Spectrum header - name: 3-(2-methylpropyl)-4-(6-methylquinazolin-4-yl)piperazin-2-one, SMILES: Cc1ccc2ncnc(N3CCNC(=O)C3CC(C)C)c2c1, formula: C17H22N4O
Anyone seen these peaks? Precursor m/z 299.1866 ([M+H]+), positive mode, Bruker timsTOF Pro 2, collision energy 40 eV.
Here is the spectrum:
#,mz,rel. int.,assignment
1,299.188,190,C17H23N4O+
2,271.193,89,C16H23N4+
3,241.109,25,C13H13N4O+
4,229.109,283,C12H13N4O+
5,225.114,131,C13H13N4+
6,213.114,355,C12H13N4+
7,203.130,40,C11H15N4+
8,201.114,42,C11H13N4+
9,186.103,960,C11H12N3+
10,184.088,136,C11H10N3+
11,174.102,55,C10H12N3+
12,172.088,536,C10H10N3+
13,160.087,1000,C9H10N3+
14,159.092,347,
15,157.068,23,
16,145.076,103,C9H9N2+
17,144.069,61,C9H8N2+
18,143.061,128,C9H7N2+
19,140.108,137,C8H14NO+
20,97.065,55,C6H9O+
